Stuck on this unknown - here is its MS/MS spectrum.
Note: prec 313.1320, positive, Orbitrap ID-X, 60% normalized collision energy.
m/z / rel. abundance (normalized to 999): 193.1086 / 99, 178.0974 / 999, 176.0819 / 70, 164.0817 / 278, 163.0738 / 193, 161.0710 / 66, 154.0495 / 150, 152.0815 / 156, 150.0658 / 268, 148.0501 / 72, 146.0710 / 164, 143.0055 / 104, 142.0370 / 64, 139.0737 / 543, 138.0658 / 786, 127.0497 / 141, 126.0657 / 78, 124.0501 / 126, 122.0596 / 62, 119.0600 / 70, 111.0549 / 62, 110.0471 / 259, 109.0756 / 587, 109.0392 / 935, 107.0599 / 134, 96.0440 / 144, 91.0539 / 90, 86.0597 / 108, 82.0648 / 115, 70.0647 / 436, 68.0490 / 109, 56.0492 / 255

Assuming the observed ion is [M+H]+, M is 313.1320 - 1.0073 = 312.1247 Da.
Mass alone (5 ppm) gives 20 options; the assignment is C13H20N4O3S, error -2.8 ppm, RDBE 6.
Interpreting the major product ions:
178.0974 C9H12N3O+, loss of C4H9NO2S
164.0817 C8H10N3O+, loss of C5H11NO2S
150.0658 C7H8N3O+, loss of C6H13NO2S
139.0737 C6H9N3O+, loss of C7H12NO2S
138.0658 C6H8N3O+, loss of C7H13NO2S
110.0471 C5H6N2O+, loss of C8H15N2O2S
109.0392 C5H5N2O+, loss of C8H16N2O2S
70.0647 C4H8N+, loss of C9H13N3O3S; pyrrolinium (proline/pyrrolidine immonium)
56.0492 C3H6N+, loss of C10H15N3O3S
The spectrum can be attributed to N-[1-(4-methoxypyrimidin-2-yl)pyrrolidin-3-yl]-N-methylcyclopropanesulfonamide, C13H20N4O3S, COc1ccnc(N2CCC(N(C)S(=O)(=O)C3CC3)C2)n1.
